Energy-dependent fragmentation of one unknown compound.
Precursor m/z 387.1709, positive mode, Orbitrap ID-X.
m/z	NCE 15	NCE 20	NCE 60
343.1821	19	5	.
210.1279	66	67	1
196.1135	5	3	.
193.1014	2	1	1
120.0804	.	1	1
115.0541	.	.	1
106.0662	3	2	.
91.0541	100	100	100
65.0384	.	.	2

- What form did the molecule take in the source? [M+H]+
- Assign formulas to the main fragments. 343.1821 C20H24FN2O2+, 210.1279 C15H16N+, 91.0541 C7H7+
- Give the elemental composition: C21H23FN2O4
- SMILES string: CC(NC(=O)C(Cc1ccccc1)NC(=O)OCc1ccccc1)C(=O)CF
